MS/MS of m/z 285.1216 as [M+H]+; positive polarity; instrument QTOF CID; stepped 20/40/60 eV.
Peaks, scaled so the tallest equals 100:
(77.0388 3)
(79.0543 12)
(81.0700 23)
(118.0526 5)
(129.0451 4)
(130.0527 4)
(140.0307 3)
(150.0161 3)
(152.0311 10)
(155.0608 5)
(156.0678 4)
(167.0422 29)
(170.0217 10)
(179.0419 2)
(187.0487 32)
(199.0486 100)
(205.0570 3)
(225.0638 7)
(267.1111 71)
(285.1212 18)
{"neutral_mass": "284.1136", "precursor_ion": "C14H16F3N2O+", "fragments": "267.1111 C14H14F3N2+; 199.0486 C9H6F3N2+; 187.0487 C8H6F3N2+; 81.0700 C6H9+; 79.0543 C6H7+", "neutral_losses": "H2O (water) to 267.1111", "formula": "C14H15F3N2O", "rdbe": "7", "groups": "alcohol; aniline nitrogen; nitrile; benzene ring; trifluoromethyl", "name": "4-[(2-hydroxycyclohexyl)amino]-2-(trifluoromethyl)benzonitrile", "smiles": "OC1CCCCC1Nc1ccc(C#N)c(C(F)(F)F)c1"}
